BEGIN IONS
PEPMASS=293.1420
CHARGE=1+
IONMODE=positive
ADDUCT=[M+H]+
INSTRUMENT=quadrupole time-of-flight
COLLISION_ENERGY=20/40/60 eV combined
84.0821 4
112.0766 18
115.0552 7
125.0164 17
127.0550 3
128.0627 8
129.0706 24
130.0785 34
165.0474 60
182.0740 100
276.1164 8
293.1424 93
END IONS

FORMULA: C16H21ClN2O
SMILES: NC1CCC(C(=O)N2CCCC2c2ccccc2Cl)C1
